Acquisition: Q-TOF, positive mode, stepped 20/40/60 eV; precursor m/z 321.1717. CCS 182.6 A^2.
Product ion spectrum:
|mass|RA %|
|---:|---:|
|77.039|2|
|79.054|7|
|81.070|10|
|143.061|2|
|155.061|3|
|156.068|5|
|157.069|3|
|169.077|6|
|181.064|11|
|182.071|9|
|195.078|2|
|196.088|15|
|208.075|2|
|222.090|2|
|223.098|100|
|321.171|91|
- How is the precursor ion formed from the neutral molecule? [M+H]+
- Assign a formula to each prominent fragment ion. 223.098 C13H11N4+, 196.088 C12H10N3+, 81.070 C6H9+
- The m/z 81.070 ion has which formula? C6H9+
- Determine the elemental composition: C19H20N4O
- Connectivity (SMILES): c12ccccc1n1c(NC3CCC(O)CC3)cc(C)c(C#N)c1n2
